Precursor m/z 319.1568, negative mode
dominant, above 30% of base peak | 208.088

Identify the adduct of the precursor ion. [M-H]-. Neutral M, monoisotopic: 320.1637. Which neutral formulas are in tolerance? C19H20N4O (+1.1 ppm), C13H22F2N4O3 (-6.0 ppm), C8H22F2N6O5 (+6.6 ppm), C10H23F3N4O4 (-9.6 ppm), C16H30ClO2P (-9.7 ppm); 31 CHNOPSFCl formulas within 10 ppm. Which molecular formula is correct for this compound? C19H20N4O. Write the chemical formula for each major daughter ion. 208.088 C13H10N3-. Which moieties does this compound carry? amide, secondary amine, benzene ring, pyrrolidine, imidazole. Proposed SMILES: O=C(CC1CCCN1)Nc1ccccc1-c1nc2ccccc2[nH]1. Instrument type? Bruker timsTOF Pro 2. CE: 40 eV. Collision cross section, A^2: 178.5.
